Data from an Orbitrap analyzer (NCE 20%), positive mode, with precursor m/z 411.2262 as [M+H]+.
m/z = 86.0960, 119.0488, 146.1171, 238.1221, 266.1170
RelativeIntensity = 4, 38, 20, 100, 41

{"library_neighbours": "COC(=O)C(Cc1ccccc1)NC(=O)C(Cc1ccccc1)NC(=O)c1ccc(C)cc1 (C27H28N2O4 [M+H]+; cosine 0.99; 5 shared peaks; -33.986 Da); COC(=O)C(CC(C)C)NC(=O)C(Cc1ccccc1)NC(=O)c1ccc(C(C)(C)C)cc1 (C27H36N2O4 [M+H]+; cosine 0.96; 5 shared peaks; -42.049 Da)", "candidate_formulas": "C18H35ClN2O6 (+1.4 ppm), C18H31N6O3P (-1.5 ppm), C16H34N4O6S (-2.4 ppm), C24H30N2O4 (-4.0 ppm); 40 CHNOPSFCl formulas within 5 ppm", "formula": "C24H30N2O4", "fragments": "266.1170 C17H16NO2+; 238.1221 C16H16NO+; 146.1171 C7H16NO2+; 119.0488 C8H7O+; 86.0960 C5H12N+", "smiles": "N(C(=O)c1ccc(C)cc1)C(Cc1ccccc1)C(=O)NC(CC(C)C)C(=O)OC"}
